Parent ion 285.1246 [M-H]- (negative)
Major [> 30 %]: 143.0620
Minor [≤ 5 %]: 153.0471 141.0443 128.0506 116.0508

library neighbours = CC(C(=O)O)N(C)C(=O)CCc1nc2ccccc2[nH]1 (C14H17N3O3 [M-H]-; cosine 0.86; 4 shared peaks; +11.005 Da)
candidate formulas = C16H18N2O3 (+0.5 ppm), C8H23ClN6OS (-8.3 ppm), C12H24ClFO4 (-9.9 ppm); 32 CHNOPSFCl formulas within 10 ppm
formula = C16H18N2O3
fragments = 143.0620 C9H7N2-; 141.0443 C9H5N2-; 128.0506 C9H6N-
smiles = CC1(C(=O)O)CCN(c2nc3ccccc3cc2CO)C1
instrument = Bruker timsTOF Pro 2
collision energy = 60 eV
ccs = 170.2
